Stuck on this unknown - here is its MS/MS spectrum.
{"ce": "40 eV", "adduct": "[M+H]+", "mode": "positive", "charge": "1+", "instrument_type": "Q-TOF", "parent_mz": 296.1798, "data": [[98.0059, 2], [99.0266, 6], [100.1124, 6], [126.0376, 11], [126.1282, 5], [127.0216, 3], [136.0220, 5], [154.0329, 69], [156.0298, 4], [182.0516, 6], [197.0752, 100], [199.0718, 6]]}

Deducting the [M+H]+ adduct from the precursor gives 296.1798 - 1.0073 = 295.1725 Da.
Candidate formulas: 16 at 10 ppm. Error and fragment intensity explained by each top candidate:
C12H26FN3O2S -1.5 ppm, 8%
C15H25N3OS +2.3 ppm, 96%
C13H30NO2PS -3.3 ppm, 8%
C14H27ClFNO2 +3.7 ppm, 52%
C8H22FN9S +7.6 ppm, 14%
No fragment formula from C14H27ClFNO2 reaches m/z 154.0329, yet C15H25N3OS explains it as C7H8NOS+.
Top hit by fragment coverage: C15H25N3OS [+2.3 ppm, RDBE 5]
Diagnostic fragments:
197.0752 C9H13N2OS+, loss of C6H13N
182.0516 C8H10N2OS+, loss of C7H16N
154.0329 C7H8NOS+, loss of C8H18N2
136.0220 C7H6NS+, loss of C8H20N2O
126.1282 C8H16N+, loss of C7H10N2OS
126.0376 C6H8NS+, loss of C9H18N2O
100.1124 C6H14N+, loss of C9H12N2OS
So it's CC1CCCN(CCNC(=O)c2scnc2C(C)C)C1, which fits C15H25N3OS.
